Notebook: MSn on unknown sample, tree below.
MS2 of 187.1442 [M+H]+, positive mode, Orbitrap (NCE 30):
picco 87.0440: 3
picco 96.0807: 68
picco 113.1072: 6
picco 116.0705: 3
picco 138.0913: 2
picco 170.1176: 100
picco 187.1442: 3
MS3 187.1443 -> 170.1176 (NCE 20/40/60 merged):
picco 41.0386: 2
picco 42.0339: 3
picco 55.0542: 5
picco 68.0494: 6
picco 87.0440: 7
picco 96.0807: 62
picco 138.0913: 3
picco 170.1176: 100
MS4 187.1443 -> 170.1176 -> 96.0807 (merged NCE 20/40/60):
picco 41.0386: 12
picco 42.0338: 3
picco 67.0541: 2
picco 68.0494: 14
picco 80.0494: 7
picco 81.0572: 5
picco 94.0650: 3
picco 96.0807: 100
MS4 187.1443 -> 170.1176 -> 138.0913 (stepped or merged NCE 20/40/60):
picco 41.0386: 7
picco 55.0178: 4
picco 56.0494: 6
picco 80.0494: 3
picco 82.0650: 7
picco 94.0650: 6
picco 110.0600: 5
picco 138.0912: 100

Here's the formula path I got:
C9H19N2O2+ -(H3N)-> C9H16NO2+ -(C3H6O2)-> C6H10N+
C9H19N2O2+ -(H3N)-> C9H16NO2+ -(CH4O)-> C8H12NO+
formula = C9H18N2O2
smiles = COC(=O)CCN1CCCC(N)C1
